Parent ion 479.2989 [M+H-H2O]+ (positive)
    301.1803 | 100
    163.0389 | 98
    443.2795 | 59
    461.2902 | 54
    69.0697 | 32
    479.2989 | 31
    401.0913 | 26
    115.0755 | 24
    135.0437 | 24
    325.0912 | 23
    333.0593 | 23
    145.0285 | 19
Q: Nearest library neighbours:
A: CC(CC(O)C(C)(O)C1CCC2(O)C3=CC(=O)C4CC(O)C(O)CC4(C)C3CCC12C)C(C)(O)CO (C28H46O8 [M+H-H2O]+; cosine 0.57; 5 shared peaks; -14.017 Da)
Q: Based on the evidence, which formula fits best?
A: C27H44O8
Q: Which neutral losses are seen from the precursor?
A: H2O (water) to 461.2902; H4O2 (two waters) to 443.2795
Q: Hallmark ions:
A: 69.0697 = prenyl cation
Q: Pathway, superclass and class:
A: Terpenoids > Steroids > Ecdysteroids
Q: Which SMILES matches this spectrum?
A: CC(O)(CO)CCC(O)C(C)(O)C1CCC2(O)C3=CC(=O)C4CC(O)C(O)CC4(C)C3CCC12C
Q: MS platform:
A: Orbitrap ID-X
Q: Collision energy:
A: NCE 15/20/60 merged
